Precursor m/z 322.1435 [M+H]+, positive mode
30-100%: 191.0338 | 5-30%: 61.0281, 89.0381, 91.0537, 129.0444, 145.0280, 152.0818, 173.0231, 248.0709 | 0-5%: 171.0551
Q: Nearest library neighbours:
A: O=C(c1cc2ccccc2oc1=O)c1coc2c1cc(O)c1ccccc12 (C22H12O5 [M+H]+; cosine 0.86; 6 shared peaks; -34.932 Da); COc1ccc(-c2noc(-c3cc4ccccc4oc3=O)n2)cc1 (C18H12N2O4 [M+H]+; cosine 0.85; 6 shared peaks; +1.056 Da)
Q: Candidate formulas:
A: C20H19NO3 (-0.8 ppm), C12H21ClFN5O2 (-1.7 ppm), C9H21F2N3O7 (+4.6 ppm); 21 CHNOPSFCl formulas within 5 ppm
Q: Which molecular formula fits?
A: C20H19NO3
Q: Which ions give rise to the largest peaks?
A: 248.0709 C16H10NO2+; 173.0231 C10H5O3+; 145.0280 C9H5O2+; 91.0537 C7H7+
Q: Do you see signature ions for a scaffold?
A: 91.0537 = benzyl/tropylium
Q: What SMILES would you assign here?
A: c1(C(=O)Nc2ccc(C(C)CC)cc2)cc2ccccc2c(=O)o1
Q: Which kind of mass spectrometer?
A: Orbitrap ID-X
Q: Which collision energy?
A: NCE 60%
